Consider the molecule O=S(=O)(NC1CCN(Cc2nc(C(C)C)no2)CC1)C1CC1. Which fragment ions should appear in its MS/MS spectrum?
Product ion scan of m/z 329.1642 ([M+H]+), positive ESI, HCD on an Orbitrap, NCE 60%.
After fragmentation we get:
- abundant (30-100%): 44.0493
- less abundant (5-30%): 217.1003 174.0580 111.0912 96.0803 70.0647 58.0648
- low abundance (0-5%): 84.0804
